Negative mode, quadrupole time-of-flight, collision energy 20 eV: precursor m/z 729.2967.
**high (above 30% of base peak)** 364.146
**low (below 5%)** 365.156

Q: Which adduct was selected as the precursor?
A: [2M-H]-
Q: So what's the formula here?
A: C16H23N5O3S
